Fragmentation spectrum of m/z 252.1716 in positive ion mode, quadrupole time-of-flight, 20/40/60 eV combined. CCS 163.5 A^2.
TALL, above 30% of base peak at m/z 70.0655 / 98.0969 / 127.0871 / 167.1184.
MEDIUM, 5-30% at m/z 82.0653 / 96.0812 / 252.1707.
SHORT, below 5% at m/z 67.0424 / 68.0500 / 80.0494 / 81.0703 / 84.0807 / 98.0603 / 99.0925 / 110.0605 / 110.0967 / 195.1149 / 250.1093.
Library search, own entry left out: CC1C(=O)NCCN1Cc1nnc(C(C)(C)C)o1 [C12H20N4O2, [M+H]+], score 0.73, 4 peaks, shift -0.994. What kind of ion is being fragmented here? [M+H]+. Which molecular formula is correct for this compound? C13H21N3O2. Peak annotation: 167.1184 C9H15N2O+, 98.0969 C6H12N+, 70.0655 C4H8N+. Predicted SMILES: O=C(CN(CC(=O)NC1CC1)C1CC1)NC1CC1.
